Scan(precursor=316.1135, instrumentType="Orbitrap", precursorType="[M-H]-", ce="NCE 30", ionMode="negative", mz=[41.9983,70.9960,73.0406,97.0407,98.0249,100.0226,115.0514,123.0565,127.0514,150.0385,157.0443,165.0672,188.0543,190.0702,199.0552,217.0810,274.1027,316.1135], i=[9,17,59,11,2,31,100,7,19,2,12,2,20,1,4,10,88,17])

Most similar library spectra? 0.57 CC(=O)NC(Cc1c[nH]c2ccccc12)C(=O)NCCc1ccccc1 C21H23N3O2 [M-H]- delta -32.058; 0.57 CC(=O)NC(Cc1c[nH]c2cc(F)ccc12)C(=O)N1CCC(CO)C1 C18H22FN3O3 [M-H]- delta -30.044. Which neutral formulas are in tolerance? C10H25Cl2N5S (0.0 ppm), C8H21ClFN7OS (+2.2 ppm), C16H19N3O2S (+3.1 ppm); 24 CHNOPSFCl formulas within 5 ppm. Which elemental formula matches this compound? C16H19N3O2S. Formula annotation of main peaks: 274.1027 C14H16N3OS-, 188.0543 C11H10NS-, 157.0443 C6H9N2OS-, 127.0514 C5H7N2O2-, 115.0514 C4H7N2O2-, 100.0226 C4H6NS-, 97.0407 C4H5N2O-, 73.0406 C2H5N2O-. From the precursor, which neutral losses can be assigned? C2H2O (ketene) to 274.1027. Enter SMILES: CC(=O)NCC(=O)NCc1sc(-c2ccccc2C)nc1C.
